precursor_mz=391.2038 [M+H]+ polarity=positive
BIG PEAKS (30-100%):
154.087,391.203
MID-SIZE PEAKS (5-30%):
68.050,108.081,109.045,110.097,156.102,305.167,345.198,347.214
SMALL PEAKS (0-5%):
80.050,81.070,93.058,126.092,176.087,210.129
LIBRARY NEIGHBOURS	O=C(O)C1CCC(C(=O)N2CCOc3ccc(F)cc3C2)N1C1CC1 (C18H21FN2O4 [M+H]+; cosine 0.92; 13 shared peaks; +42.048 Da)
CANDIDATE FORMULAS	C21H33ClF2S (+1.5 ppm), C21H27FN2O4 (+2.7 ppm), C21H30N2O3S (-3.1 ppm), C16H33F3N2OS2 (-5.4 ppm), C11H31ClN8O3S (+9.5 ppm); 81 CHNOPSFCl formulas within 10 ppm
FORMULA	C21H27FN2O4
FRAGMENTS	347.214 C20H28FN2O2+, 345.198 C20H26FN2O2+, 154.087 C8H12NO2+, 110.097 C7H12N+, 108.081 C7H10N+
SMILES	O=C(O)C1CCC(C(=O)N2CCC(OCc3ccc(F)cc3)CC2)N1C1CC1
INSTRUMENT	Bruker timsTOF Pro 2
COLLISION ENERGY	stepped 20/40/60 eV
CCS	193.1
